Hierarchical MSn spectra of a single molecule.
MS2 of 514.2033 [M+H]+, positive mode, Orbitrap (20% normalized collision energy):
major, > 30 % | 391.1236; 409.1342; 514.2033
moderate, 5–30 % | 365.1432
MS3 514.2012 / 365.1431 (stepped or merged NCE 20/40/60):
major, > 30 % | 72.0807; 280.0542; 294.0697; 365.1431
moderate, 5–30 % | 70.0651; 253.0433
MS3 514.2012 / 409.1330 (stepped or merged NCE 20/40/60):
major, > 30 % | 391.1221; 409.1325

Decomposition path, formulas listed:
C27H28N7O2S+, minus C7H7N3O gives C20H21N4OS+
Q: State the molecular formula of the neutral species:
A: C27H27N7O2S
Q: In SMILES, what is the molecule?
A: Cc1cnc(CNC(=O)c2c(=O)c3ccc(N4CCCN(C)CC4)nc3n3c2sc2ccccc23)cn1
